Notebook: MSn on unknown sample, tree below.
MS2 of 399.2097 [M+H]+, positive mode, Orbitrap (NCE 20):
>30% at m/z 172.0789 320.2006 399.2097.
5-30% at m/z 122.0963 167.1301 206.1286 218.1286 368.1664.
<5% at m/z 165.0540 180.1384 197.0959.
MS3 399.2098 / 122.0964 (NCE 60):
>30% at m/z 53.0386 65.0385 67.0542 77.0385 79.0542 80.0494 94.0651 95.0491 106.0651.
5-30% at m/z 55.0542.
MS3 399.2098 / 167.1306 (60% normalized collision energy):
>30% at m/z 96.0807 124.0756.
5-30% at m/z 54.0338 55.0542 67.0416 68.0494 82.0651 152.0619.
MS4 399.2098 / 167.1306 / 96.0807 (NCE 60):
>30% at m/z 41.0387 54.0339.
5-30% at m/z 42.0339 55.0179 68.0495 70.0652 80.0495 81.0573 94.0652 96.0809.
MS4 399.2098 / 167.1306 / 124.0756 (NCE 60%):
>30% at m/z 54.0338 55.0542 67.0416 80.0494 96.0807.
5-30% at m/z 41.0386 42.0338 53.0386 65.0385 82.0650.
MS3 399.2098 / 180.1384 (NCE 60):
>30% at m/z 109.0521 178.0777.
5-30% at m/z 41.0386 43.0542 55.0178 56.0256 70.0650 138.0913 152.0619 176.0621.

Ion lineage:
C23H31N2O2S+, minus C15H19NO2S gives C8H12N+
C23H31N2O2S+, minus C13H14NOS gives C10H17NO+, minus C4H7O gives C6H10N+
C23H31N2O2S+, minus C13H14NOS gives C10H17NO+, minus C3H7 gives C7H10NO+
C23H31N2O2S+, minus C12H13NOS gives C11H18NO+
formula	C23H30N2O2S
smiles	CN=S1(=O)CCCC2(CCCN2C(=O)CCCc2ccc3ccccc3c2)C1
